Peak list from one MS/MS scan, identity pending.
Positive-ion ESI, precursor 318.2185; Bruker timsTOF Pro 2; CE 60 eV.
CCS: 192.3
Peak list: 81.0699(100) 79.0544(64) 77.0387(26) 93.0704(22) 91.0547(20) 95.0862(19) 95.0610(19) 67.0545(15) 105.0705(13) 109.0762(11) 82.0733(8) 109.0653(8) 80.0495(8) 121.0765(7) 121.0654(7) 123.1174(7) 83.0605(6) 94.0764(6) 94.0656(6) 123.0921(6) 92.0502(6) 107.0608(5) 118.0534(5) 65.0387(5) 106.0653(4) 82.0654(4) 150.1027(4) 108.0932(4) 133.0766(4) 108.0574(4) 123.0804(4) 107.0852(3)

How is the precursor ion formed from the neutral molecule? [M+H]+. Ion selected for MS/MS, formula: C18H28N3O2+. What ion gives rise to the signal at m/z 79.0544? C6H7+. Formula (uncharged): C18H27N3O2. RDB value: 7. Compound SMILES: CC(C)=CC1C(C(=O)NC2CCOC2c2cnn(C)c2)C1(C)C.
